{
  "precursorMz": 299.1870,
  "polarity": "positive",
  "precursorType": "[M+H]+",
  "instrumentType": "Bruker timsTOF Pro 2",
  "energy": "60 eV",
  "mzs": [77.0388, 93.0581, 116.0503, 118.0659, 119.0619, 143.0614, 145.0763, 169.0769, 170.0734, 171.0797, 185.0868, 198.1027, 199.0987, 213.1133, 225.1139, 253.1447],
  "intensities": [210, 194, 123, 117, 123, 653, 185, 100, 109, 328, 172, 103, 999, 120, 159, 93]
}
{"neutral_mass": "298.1794", "precursor_ion": "C17H23N4O+", "fragments": "199.0987 C11H11N4+, 143.0614 C9H7N2+, 77.0388 C6H5+", "formula": "C17H22N4O", "groups": "alcohol; aniline nitrogen; benzene ring; piperidine; pyrimidine", "smiles": "OCCC1CCCN(c2cc(Nc3ccccc3)ncn2)C1"}
